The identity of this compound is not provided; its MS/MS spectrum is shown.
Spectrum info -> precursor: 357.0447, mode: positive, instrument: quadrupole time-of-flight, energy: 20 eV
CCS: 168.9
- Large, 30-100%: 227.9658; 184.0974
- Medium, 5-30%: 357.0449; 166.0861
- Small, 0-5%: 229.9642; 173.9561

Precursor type [M+H]+; M(neutral) = 357.0447 - 1.0073 = 356.0374 Da.
The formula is C14H17BrN2O4 (+0.7 ppm, RDBE 7).
Candidate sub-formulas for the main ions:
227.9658 C8H7BrNO2+, loss of C6H11NO2
184.0974 C9H14NO3+, loss of C5H4BrNO
166.0861 C9H12NO2+, loss of C5H6BrNO2
Cleavage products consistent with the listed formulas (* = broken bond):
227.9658 *C(=O)CCn1cc(Br)ccc1=O
184.0974 *CCC(=O)N1CCCC(C(=O)O)C1
166.0861 *CCC(=O)N1CCCC(C(*)=O)C1
Matched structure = 1-[3-(5-bromo-2-oxo-1,2-dihydropyridin-1-yl)propanoyl]piperidine-3-carboxylic acid, C14H17BrN2O4, O=C(O)C1CCCN(C(=O)CCn2cc(Br)ccc2=O)C1
